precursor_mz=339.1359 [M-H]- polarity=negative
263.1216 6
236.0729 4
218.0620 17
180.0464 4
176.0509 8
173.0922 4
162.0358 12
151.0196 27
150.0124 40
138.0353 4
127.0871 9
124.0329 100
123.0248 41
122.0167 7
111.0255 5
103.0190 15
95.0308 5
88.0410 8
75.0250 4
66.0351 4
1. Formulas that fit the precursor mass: C16H21FN2O5 (-0.8 ppm), C16H27ClF2OS (-2.2 ppm), C10H19F3N8S (+7.7 ppm), C9H21ClF4N6O (+8.9 ppm), C12H25N2O7P (+9.5 ppm); 62 CHNOPSFCl formulas within 10 ppm
2. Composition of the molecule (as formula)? C16H21FN2O5
3. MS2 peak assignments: 218.0620 C12H9FNO2-, 151.0196 C8H4FO2-, 150.0124 C8H3FO2-, 124.0329 C7H5FO-, 123.0248 C7H4FO-
4. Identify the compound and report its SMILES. COc1ccc(CC(=O)N2CC(O)C(N(C)CC(=O)O)C2)cc1F
5. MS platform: Bruker timsTOF Pro 2
6. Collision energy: 60 eV
7. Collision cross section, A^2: 186.3
